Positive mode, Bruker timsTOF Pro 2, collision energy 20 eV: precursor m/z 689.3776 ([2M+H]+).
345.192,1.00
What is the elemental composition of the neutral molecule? C18H24N4O3. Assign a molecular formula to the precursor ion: C36H49N8O6+. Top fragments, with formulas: 345.192 C18H25N4O3+.
